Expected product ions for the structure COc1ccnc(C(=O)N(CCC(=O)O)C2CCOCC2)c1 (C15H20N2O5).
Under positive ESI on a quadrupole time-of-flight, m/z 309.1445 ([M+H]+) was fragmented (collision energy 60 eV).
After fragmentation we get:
>30%: 108.0450 [C6H6NO+]. 5-30%: 93.0213 [C5H3NO+], 136.0402 [C7H6NO2+]. <5%: 78.0338 [C5H4N+], 135.0561 [C7H7N2O+].
